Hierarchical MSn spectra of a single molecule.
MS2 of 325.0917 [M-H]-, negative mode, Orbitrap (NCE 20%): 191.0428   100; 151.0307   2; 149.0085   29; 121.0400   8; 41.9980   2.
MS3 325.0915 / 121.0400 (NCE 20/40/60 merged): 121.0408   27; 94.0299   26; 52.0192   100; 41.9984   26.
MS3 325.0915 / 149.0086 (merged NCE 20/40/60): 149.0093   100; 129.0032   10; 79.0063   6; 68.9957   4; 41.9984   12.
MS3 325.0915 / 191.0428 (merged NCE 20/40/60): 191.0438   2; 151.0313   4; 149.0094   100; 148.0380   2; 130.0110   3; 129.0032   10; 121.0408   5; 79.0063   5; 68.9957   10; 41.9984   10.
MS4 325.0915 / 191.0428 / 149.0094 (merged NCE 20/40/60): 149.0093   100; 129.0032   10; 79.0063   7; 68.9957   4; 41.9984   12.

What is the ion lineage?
C14H12F3N4O2-, minus C8H7F3N2O gives C6H5N2O-
{"formula": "C14H13F3N4O2", "smiles": "CC(C(=O)NCc1ccncc1)n1nc(C(F)(F)F)ccc1=O"}
